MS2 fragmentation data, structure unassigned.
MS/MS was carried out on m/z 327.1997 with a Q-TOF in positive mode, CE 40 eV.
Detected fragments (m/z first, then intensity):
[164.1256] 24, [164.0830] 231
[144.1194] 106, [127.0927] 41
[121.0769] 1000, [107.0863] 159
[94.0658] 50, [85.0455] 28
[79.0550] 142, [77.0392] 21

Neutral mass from [M+H]+: 327.1997 - 1.0073 = 326.1924 Da.
Mass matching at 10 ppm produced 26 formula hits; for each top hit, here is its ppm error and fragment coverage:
C11H22N10O2 -0.9 ppm, 90%
C16H24F2N4O +1.9 ppm, 100%
C15H26N4O4 -9.1 ppm, 89%
Second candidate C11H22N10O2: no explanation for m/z 144.1194. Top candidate C16H24F2N4O: C8H15FN+.
Note: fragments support C16H24F2N4O best. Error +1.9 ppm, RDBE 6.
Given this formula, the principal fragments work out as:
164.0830 C8H10N3O+, loss of C8H15F2N
144.1194 C8H15FN+, loss of C8H10FN3O
127.0927 C8H12F+, loss of C8H13FN4O
Product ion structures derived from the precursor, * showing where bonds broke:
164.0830 *C(=O)NC1CCc2cn[nH]c2C1
The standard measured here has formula C16H24F2N4O and structure O=C(NCCC1CCC(F)(F)CC1)NC1CCc2cn[nH]c2C1.
